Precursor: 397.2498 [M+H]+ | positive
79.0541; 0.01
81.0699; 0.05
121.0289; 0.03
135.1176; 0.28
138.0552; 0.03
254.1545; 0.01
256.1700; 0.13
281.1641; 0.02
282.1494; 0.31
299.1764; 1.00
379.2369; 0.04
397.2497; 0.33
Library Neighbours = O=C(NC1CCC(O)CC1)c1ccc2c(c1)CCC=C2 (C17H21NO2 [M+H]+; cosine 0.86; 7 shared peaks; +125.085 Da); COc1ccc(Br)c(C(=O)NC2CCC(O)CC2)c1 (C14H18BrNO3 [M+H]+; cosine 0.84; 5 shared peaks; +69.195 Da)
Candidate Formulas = C24H32N2O3 (+3.1 ppm), C16H37ClN6OS (-3.2 ppm), C20H38ClFO4 (-4.4 ppm), C29H32O (-7.0 ppm); 48 CHNOPSFCl formulas within 10 ppm
Formula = C24H32N2O3
Smiles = O=C(NC1CCC(O)CC1)c1ccc(NC(=O)C23CC4CC(CC(C4)C2)C3)cc1
Name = N-{4-[(4-hydroxycyclohexyl)carbamoyl]phenyl}adamantane-1-carboxamide
Instrument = Bruker timsTOF Pro 2
Collision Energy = 40 eV
Ccs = 217.0
